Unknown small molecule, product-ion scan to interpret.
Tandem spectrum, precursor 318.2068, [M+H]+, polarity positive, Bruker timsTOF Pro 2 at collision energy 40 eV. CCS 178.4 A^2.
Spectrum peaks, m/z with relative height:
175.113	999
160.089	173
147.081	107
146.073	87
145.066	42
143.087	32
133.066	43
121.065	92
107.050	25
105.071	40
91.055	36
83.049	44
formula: C19H27NO3
groups: amide; methoxy; benzene ring
smiles: COc1ccc2c(c1)CCCC2CNC(=O)CCC1CCOC1
